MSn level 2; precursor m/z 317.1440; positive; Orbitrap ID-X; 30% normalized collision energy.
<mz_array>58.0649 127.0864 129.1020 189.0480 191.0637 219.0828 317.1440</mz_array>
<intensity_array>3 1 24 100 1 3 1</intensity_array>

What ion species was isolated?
[M+H]+
Possible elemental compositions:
C11H23F2N2O4P (+1.2 ppm), C13H18F6N2 (-2.2 ppm), C10H19F3N4O4 (+2.8 ppm), C16H20N4OS (+3.0 ppm); 21 CHNOPSFCl formulas within 5 ppm
Which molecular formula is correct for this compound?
C16H20N4OS
Interpreted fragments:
189.0480 C10H9N2S+; 129.1020 C6H13N2O+; 58.0649 C3H8N+
What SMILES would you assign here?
N1(C)CCC(N(C)Cc2csc(Nc3ccccc3)n2)C1=O
